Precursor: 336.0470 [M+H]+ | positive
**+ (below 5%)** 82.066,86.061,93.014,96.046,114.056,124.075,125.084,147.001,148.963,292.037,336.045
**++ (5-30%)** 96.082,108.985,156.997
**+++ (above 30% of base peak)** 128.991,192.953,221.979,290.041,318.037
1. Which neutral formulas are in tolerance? C13H15ClFNO4S (+0.9 ppm), C11H18Cl2F2NO2P (-6.9 ppm), C10H9N9OS2 (+7.7 ppm); 96 CHNOPSFCl formulas within 10 ppm
2. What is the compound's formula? C13H15ClFNO4S
3. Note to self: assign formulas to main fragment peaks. 318.037 C13H14ClFNO3S+, 290.041 C12H14ClFNO2S+, 221.979 C7H6ClFNO2S+, 192.953 C6H3ClFO2S+, 128.991 C6H3ClF+, 96.082 C6H10N+
4. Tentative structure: c1c(F)cc(Cl)cc1S(=O)(=O)N1CCC(C(=O)O)C1CC
5. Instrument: Bruker timsTOF Pro 2
6. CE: stepped 20/40/60 eV
7. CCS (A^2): 167.5
